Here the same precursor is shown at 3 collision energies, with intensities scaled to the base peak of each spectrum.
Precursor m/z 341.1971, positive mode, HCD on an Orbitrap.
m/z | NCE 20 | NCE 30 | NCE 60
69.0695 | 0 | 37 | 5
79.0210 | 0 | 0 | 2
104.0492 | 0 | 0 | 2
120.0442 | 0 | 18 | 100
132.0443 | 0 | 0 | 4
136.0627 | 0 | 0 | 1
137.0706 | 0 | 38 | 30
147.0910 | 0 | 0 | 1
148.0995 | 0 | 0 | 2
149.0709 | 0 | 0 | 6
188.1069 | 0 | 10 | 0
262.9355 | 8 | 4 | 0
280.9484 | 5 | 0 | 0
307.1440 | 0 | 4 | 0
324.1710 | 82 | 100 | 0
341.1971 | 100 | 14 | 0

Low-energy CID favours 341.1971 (C19H25N4O2+), whereas high-energy CID favours 120.0442 (C7H6NO+).
Adduct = [M+H]+
Fragments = 324.1710 C19H22N3O2+, 137.0706 C7H9N2O+, 120.0442 C7H6NO+, 69.0695 C5H9+
Formula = C19H24N4O2
Class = Benzenoids > Phenol ethers
Smiles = N=C(N)c1ccc(OCCCCCOc2ccc(C(=N)N)cc2)cc1
Name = pentamidine
